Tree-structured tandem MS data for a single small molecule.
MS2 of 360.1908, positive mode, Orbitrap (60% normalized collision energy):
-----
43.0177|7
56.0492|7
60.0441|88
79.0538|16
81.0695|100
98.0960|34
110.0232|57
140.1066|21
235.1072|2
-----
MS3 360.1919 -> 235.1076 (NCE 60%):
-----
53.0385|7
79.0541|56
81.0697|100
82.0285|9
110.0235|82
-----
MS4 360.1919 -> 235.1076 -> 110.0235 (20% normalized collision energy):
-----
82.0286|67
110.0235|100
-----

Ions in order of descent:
C19H26N3O4+ -(C7H11NO)-> C12H15N2O3+ -(C7H11NO)-> C5H4NO2+
Question: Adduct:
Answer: [M+H]+
Question: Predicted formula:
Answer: C19H25N3O4
Question: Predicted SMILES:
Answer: CC(=O)NC1CCC(NC(=O)CN2C(=O)C3C4C=CC(C4)C3C2=O)CC1
